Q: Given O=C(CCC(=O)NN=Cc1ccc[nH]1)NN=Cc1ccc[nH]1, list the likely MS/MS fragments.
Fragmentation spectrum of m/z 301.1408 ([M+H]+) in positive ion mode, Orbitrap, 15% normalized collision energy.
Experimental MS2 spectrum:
mz | Abundance
110.0714 | 0.25
174.0666 | 0.08
192.0770 | 1.00
283.1306 | 0.03
301.1414 | 0.04
